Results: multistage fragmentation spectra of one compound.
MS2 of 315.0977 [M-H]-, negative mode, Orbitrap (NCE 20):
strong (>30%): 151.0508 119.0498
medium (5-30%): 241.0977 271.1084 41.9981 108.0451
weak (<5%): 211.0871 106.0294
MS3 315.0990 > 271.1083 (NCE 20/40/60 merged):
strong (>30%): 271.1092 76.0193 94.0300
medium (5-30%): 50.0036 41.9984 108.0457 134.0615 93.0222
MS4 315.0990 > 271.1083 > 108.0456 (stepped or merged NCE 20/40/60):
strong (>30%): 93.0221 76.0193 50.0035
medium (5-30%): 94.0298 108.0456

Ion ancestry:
C16H15N2O5- -(CO2)-> C15H15N2O3- -(C9H9NO2)-> C6H6NO-
Identify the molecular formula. C16H16N2O5
Structure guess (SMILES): COc1ccc(C(=O)NCc2ccc(OC)c(C(=O)O)c2)cn1
